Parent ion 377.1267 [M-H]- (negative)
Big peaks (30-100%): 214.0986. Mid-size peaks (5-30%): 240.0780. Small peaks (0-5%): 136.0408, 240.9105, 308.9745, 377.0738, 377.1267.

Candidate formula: C20H18N4O4. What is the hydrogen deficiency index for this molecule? 14. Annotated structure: c12cc(NC(=O)Nc3ccc4nc5n(c(=O)c4c3)CCCC5)ccc1OCO2. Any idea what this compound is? 3-(2H-1,3-BENZODIOXOL-5-YL)-1-{11-OXO-6H,7H,8H,9H,11H-PYRIDO[2,1-B]QUINAZOLIN-2-YL}UREA. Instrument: Orbitrap ID-X. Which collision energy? NCE 15%.
